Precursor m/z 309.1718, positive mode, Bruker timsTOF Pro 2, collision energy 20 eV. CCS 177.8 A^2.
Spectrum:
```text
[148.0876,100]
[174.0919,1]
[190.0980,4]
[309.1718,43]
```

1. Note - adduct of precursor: [M+H]+
2. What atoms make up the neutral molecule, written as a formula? C18H20N4O
3. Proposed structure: O=C(CCN1CCc2cncnc2C1)N1CCc2ccccc21
4. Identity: 1-(2,3-dihydro-1H-indol-1-yl)-3-{5H,6H,7H,8H-pyrido[3,4-d]pyrimidin-7-yl}propan-1-one
